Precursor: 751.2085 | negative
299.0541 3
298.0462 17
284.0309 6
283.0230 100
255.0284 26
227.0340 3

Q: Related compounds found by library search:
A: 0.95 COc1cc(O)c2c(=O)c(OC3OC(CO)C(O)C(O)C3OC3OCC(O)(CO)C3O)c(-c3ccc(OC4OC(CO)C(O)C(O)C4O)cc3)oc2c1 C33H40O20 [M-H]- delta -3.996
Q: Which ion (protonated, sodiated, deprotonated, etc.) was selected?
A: [M-H]-
Q: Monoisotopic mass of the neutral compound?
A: 752.2164
Q: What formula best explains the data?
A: C34H40O19
Q: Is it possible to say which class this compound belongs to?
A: Phenylpropanoids and polyketides > Flavonoids > Flavonoid glycosides
Q: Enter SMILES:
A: COc1cc(O)c2c(=O)c(OC3OC(COC(=O)CC(C)(O)CC(=O)O)C(OC4OC(C)C(O)C(O)C4O)C(O)C3O)c(-c3ccc(O)cc3)oc2c1
Q: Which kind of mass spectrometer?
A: Orbitrap ID-X
Q: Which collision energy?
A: 60% (normalized)
